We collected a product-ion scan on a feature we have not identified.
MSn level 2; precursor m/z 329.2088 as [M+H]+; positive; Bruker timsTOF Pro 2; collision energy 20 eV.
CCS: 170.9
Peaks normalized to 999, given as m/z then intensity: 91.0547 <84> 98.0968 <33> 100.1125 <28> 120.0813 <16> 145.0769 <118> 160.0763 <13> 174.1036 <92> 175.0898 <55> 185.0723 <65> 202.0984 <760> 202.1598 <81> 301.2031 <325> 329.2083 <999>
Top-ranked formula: C17H24N6O
Structure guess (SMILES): c1(CN2CCC(C)CC2)ccc(CNC(=O)Cn2cnnn2)cc1
